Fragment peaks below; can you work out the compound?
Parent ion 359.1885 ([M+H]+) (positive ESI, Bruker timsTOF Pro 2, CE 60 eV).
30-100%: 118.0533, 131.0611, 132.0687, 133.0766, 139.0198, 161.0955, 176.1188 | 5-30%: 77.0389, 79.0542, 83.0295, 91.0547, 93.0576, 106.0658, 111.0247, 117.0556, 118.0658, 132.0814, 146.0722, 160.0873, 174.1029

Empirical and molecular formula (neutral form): C19H23FN4O2
What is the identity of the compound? 6-[1-(2-ethoxy-3-fluorobenzoyl)pyrrolidin-2-yl]-N,N-dimethylpyridazin-3-amine
Q: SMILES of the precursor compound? CCOc1c(F)cccc1C(=O)N1CCCC1c1ccc(N(C)C)nn1
